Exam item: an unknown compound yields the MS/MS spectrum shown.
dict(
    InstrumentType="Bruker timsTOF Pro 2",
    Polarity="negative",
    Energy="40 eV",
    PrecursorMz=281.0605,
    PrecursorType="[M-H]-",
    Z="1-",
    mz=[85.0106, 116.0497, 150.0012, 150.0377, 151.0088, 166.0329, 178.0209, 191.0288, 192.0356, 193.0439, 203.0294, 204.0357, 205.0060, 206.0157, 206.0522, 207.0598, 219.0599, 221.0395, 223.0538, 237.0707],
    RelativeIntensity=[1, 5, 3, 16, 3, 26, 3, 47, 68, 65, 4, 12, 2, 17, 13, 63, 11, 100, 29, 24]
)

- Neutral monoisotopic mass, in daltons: 282.0674
- What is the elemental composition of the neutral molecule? C12H14N2O4S
- Contained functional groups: carboxylic acid, thiophene, pyrimidine
- What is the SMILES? CCc1c(C)sc2[nH]c(COCC(=O)O)nc(=O)c12
